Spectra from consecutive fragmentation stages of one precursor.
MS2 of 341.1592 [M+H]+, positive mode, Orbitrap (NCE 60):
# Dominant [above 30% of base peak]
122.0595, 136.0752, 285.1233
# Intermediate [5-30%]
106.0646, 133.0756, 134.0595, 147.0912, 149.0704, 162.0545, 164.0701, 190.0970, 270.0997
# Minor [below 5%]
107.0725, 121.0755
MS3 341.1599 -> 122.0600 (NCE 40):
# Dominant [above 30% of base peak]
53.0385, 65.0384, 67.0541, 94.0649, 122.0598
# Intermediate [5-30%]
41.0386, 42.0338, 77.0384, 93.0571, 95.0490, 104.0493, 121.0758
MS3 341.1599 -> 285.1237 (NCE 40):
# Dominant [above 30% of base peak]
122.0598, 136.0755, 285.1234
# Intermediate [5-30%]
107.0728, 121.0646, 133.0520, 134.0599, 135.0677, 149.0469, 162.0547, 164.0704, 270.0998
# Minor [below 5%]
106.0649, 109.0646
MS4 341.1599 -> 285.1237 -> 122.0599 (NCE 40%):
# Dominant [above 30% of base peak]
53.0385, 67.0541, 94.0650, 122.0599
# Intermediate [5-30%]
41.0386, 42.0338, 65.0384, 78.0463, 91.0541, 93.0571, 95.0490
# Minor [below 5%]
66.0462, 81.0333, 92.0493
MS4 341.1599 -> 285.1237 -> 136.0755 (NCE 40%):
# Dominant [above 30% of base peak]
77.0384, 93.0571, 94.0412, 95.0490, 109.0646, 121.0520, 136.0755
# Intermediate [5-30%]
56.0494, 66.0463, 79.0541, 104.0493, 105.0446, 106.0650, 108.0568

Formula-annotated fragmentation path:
C18H21N4O3+ -(C11H13N3O2)-> C7H8NO+
C18H21N4O3+ -(C2H4N2)-> C16H17N2O3+ -(C9H9NO2)-> C7H8NO+
C18H21N4O3+ -(C2H4N2)-> C16H17N2O3+ -(C8H7NO2)-> C8H10NO+
Question: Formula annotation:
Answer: C18H20N4O3
Question: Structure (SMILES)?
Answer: COc1ccc(NC(=O)Cn2c(C)cc(-c3nnc(C)o3)c2C)cc1
